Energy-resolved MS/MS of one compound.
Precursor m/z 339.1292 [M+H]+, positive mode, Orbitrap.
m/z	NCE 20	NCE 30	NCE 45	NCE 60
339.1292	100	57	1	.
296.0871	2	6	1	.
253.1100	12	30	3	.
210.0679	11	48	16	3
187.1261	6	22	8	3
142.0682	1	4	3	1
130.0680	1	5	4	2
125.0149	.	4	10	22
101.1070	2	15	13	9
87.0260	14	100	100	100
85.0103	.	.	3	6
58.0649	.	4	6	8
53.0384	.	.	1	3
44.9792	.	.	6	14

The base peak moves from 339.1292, C17H24ClN2OS+, at the lowest energy to 87.0260, C4H7S+, at the highest.
Fragments	253.1100 C13H18ClN2O+; 210.0679 C11H13ClNO+; 187.1261 C9H19N2S+; 125.0149 C7H6Cl+; 101.1070 C5H13N2+; 87.0260 C4H7S+; 44.9792 CHS+
Formula	C17H23ClN2OS
Smiles	O=C(Cc1ccccc1Cl)N1CCCN(C2CCSC2)CC1
